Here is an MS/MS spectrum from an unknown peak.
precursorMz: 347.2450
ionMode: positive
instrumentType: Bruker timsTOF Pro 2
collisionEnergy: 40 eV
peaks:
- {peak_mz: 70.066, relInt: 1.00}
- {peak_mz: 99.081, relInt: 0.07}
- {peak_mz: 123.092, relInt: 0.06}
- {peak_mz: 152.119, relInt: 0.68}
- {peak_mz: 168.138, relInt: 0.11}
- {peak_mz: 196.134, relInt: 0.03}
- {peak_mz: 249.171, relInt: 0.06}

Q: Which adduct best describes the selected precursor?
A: [M+H]+
Q: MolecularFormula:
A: C19H30N4O2
Q: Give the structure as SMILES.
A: O=C(CC(C)(C)C)N1CCCC1C(=O)N1CCC(c2nccn2C)C1
